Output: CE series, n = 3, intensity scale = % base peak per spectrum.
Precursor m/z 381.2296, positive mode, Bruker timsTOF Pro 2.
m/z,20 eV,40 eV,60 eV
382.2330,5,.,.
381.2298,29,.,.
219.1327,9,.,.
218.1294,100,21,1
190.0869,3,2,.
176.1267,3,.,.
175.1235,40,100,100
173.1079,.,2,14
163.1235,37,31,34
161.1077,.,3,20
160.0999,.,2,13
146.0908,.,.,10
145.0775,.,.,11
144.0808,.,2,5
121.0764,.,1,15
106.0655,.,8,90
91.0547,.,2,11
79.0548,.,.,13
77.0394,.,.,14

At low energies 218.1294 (C12H16N3O+) dominates the spectrum; 175.1235 (C11H15N2+) does so at high energies.
{"adduct": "[M+H]+", "fragments": "218.1294 C12H16N3O+; 175.1235 C11H15N2+; 173.1079 C11H13N2+; 163.1235 C10H15N2+; 161.1077 C10H13N2+; 160.0999 C10H12N2+; 145.0775 C9H9N2+; 121.0764 C7H9N2+", "formula": "C22H28N4O2", "smiles": "COC1(c2ccccc2)CN(C(=O)NCc2ccc(C)nc2N2CCCC2)C1"}
